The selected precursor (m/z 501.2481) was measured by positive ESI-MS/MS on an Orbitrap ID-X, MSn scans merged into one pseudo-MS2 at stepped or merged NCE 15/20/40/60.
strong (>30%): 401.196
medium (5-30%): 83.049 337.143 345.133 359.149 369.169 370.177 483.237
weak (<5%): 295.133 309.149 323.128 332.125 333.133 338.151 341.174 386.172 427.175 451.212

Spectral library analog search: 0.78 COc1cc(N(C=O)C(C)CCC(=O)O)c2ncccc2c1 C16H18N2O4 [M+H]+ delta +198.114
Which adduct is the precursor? [M+H]+
Formulas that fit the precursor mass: C28H36O8 (-0.4 ppm), C24H41ClN4OS2 (-0.4 ppm), C13H35ClF2N10O6 (+2.1 ppm), C20H28F4N10O (+4.9 ppm); 116 CHNOPSFCl formulas within 5 ppm
Give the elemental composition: C28H36O8
Neutral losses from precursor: H2O (water) to 483.237
Likely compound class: Tannins
Structural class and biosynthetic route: Shikimates and Phenylpropanoids / Lignans / Dibenzocyclooctadienes lignans
Write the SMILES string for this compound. CC=C(C)C(=O)Oc1c(OC)c(OC)cc2c1-c1c(cc(OC)c(OC)c1OC)CC(C)(O)C(C)C2
Exam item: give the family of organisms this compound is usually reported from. Schisandraceae
